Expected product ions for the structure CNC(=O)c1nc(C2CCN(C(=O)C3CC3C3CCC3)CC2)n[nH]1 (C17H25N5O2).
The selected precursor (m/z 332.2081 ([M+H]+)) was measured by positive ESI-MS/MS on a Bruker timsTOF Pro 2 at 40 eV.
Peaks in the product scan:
strong (>30%): 179.0937 [C8H11N4O+] 210.1355 [C9H16N5O+]
medium (5-30%): 95.0864 [C7H11+] 123.0924
weak (<5%): 79.0546 [C6H7+] 208.1200 [C9H14N5O+]
